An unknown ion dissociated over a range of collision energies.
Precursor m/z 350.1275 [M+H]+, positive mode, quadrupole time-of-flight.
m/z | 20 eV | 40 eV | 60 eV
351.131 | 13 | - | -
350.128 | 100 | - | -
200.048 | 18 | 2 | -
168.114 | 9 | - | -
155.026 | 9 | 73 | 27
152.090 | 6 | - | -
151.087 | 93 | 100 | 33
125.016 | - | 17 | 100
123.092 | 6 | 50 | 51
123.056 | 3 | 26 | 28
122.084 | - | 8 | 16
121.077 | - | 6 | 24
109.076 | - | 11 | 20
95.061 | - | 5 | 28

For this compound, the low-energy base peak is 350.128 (C17H21ClN3O3+) and the high-energy base peak is 125.016 (C7H6Cl+).
- Peak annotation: 200.048 C9H11ClNO2+, 155.026 C8H8ClO+, 151.087 C8H11N2O+, 125.016 C7H6Cl+, 123.092 C7H11N2+, 123.056 C6H7N2O+, 122.084 C7H10N2+, 121.077 C7H9N2+
- Deduce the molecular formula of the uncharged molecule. C17H20ClN3O3
- Proposed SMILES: COc1cccc(Cl)c1CC(=O)NC1(c2nc(C)c[nH]2)CCOC1
